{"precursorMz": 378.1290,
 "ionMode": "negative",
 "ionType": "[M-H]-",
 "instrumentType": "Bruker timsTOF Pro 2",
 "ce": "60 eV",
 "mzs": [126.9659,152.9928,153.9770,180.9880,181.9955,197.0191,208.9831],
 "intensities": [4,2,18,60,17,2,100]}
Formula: C18H22FN3O3S
Smiles: c1(NC(=O)C2COCCN2C2CCCC2)nc2c(OC)cc(F)cc2s1
Name: 4-cyclopentyl-N-(6-fluoro-4-methoxy-1,3-benzothiazol-2-yl)morpholine-3-carboxamide
